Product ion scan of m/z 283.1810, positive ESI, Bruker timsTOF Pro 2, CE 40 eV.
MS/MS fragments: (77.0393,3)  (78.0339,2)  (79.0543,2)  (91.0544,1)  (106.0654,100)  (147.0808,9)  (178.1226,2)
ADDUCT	[M+H]+
NEUTRAL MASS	282.1732
PRECURSOR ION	C18H23N2O+
FRAGMENTS	147.0808 C10H11O+, 106.0654 C7H8N+, 77.0393 C6H5+
DIAGNOSTIC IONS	77.0393 = phenyl
FORMULA	C18H22N2O
RDBE	9
GROUPS	amide; benzene ring; pyridine
SMILES	CCCc1ccc(C(=O)N(C)CCc2ccncc2)cc1
